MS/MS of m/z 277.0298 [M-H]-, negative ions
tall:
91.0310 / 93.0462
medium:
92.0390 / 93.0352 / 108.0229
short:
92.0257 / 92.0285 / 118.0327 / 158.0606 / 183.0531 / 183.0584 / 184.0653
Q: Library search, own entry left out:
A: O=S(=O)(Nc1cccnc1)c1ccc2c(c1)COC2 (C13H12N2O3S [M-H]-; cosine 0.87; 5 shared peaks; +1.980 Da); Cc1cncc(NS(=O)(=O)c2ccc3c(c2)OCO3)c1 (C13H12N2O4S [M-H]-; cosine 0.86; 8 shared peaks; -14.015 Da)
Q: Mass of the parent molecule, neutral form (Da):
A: 278.0361
Q: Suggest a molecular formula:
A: C12H10N2O4S
Q: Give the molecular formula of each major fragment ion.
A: 93.0462 C5H5N2-, 92.0390 C5H4N2-, 91.0310 C5H3N2-
Q: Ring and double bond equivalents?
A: 9
Q: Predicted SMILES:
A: O=S(=O)(Nc1cccnc1)c1ccc2c(c1)OCO2
Q: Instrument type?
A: Bruker timsTOF Pro 2
Q: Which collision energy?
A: 60 eV
Q: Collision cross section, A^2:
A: 158.9
